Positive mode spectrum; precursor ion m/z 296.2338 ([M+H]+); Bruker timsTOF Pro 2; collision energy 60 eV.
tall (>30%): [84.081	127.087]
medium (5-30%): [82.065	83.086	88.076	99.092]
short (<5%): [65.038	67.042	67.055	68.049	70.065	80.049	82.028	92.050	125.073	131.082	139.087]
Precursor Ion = C16H30N3O2+
Diagnostic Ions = 70.065 = pyrrolinium (proline/pyrrolidine immonium)
Formula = C16H29N3O2
Rdbe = 4
Groups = alcohol, tertiary amine, urea, pyrrolidine
Smiles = O=C(NCC1CCCN1C1CCCCC1)N1CC(CO)C1
